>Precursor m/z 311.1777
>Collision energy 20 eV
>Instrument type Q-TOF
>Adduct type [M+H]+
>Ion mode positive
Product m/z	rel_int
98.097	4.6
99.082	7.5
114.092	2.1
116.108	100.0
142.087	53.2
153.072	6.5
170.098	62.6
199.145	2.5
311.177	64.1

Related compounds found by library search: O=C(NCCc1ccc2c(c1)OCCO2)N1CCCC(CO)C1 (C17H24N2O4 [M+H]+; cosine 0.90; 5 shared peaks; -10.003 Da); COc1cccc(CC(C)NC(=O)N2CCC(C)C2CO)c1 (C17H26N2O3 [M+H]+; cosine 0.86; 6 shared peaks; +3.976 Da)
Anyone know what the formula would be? C16H23FN2O3
Predicted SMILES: CC(COc1ccc(F)cc1)NC(=O)N1CCC(C)C1CO
